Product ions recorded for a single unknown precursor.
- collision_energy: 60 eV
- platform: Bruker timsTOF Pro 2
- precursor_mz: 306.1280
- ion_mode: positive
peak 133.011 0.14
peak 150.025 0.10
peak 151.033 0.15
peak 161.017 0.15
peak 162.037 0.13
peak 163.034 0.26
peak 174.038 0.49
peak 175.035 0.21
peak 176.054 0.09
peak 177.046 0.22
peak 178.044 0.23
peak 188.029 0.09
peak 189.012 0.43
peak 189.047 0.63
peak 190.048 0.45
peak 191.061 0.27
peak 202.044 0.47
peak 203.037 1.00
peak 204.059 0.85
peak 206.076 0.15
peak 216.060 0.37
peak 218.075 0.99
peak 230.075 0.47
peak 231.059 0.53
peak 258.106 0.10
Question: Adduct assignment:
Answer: [M+H]+
Question: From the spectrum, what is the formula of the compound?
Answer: C15H19N3O2S
Question: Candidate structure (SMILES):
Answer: OCC1CC(O)CN1c1ncnc2sc3c(c12)CCCC3
